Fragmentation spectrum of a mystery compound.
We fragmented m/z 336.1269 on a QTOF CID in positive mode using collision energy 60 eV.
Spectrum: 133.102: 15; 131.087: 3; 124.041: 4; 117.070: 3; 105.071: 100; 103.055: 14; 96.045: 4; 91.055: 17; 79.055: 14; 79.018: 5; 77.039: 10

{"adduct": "[M+H]+", "neutral_mass": "335.1191", "precursor_ion": "C17H22NO4S+", "fragments": "133.102 C10H13+; 105.071 C8H9+; 91.055 C7H7+", "diagnostic_ions": "91.055 = benzyl/tropylium, 77.039 = phenyl", "formula": "C17H21NO4S", "rdbe": "8", "smiles": "CCc1ccc(C(C)NC(=O)c2ccc(CS(C)(=O)=O)o2)cc1", "name": "N-[1-(4-ethylphenyl)ethyl]-5-(methanesulfonylmethyl)furan-2-carboxamide"}
